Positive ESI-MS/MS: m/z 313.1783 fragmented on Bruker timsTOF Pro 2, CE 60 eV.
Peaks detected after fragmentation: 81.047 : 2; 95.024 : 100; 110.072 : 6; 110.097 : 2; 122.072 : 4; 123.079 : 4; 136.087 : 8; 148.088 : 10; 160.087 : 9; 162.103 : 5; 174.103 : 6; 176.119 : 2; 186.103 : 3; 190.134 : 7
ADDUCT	[M+H]+
CANDIDATE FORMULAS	C14H25N4O2P (-1.6 ppm), C14H29ClO5 (+2.2 ppm), C13H29O6P (+2.7 ppm), C16H20N6O (+3.7 ppm), C13H30ClN2O2P (-7.4 ppm); 29 CHNOPSFCl formulas within 10 ppm
FORMULA	C16H20N6O
PRECURSOR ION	C16H21N6O+
FRAGMENTS	190.134 C11H16N3+; 174.103 C10H12N3+; 162.103 C9H12N3+; 160.087 C9H10N3+; 148.088 C8H10N3+; 136.087 C7H10N3+; 110.072 C5H8N3+; 95.024 C4H3N2O+
SMILES	O=C(c1cc[nH]n1)N1CC(c2nc(C3CC3)n[nH]2)C(C2CC2)C1
NAME	3-cyclopropyl-5-[(3R,4R)-4-cyclopropyl-1-(1H-pyrazole-3-carbonyl)pyrrolidin-3-yl]-1H-1,2,4-triazole
